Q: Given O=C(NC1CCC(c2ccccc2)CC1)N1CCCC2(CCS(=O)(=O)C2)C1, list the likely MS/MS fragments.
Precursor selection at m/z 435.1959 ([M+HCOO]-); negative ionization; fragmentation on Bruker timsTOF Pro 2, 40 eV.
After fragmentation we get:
ABUNDANT, > 30 %: 188.0747 [C8H14NO2S-] | LESS ABUNDANT, 5–30 %: 290.1308 389.1951 | LOW ABUNDANCE, ≤ 5 %: 63.9611 [O2S-] 160.0440 [C6H10NO2S-] 189.0678 200.1085 [C13H14NO-]
CCS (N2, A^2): 223.8
